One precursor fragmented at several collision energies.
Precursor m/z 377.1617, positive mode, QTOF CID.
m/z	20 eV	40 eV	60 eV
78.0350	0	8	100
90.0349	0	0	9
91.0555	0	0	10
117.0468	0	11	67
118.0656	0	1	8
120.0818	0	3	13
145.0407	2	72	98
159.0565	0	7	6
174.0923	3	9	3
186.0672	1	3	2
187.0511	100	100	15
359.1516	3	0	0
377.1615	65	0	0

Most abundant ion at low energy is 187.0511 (C10H7N2O2+); at high energy it is 78.0350 (C5H4N+).
{"adduct": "[M+H]+", "fragments": "187.0511 C10H7N2O2+; 145.0407 C8H5N2O+; 120.0818 C8H10N+; 117.0468 C7H5N2+; 91.0555 C7H7+; 78.0350 C5H4N+", "formula": "C21H20N4O3", "smiles": "Cc1ccc(N2CCC(NC(=O)c3c(-c4ccccn4)noc3C)C2=O)cc1"}
